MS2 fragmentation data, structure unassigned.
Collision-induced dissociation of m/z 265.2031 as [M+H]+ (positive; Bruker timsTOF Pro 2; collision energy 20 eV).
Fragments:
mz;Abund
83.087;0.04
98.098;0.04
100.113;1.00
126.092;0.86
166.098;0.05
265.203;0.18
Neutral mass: 264.1950
MS2 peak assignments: 166.098 C8H12N3O+, 126.092 C7H12NO+, 100.113 C6H14N+, 98.098 C6H12N+, 83.087 C6H11+
Best-fit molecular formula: C14H24N4O
Canonical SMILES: N1(C(=O)NCCCc2cn[nH]c2C)CCCCC1C
What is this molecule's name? 2-methyl-N-[3-(5-methyl-1H-pyrazol-4-yl)propyl]piperidine-1-carboxamide
